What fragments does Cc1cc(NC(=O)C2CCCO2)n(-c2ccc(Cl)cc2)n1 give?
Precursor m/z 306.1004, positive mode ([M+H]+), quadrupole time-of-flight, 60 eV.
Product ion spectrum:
intense (30-100%) | 132.0689
moderate (5-30%) | 131.0621 140.0272 156.0682 [C10H8N2+] 104.0499 167.0374 71.0492 [C4H7O+] 105.0573 155.0614 208.0640 [C10H11ClN3+] 126.0113 168.0336 158.0729 145.0766 130.0653 164.0270 98.9997
faint (0-5%) | 111.0003 [C6H4Cl+]
CCS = 170.1
